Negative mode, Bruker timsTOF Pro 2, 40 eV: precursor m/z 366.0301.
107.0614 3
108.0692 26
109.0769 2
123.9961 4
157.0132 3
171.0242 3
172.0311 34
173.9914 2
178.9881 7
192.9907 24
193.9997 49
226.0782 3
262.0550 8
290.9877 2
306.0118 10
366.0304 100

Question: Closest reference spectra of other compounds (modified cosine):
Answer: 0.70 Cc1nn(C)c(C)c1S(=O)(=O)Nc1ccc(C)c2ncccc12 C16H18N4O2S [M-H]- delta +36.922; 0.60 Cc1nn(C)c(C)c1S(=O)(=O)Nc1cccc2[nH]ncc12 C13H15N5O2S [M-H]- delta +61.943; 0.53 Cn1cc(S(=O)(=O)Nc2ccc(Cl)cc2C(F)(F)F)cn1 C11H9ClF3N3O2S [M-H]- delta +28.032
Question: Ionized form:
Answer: [M-H]-
Question: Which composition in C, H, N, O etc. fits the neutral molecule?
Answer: C13H13ClF3N3O2S
Question: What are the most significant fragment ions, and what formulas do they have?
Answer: 306.0118 C13H9ClN3O2S-; 193.9997 C7H4ClF3N-; 178.9881 C7H3ClF3-; 123.9961 C6H3ClN-; 108.0692 C6H8N2-
Question: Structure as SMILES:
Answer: Cc1nn(C)c(C)c1S(=O)(=O)Nc1ccc(Cl)cc1C(F)(F)F
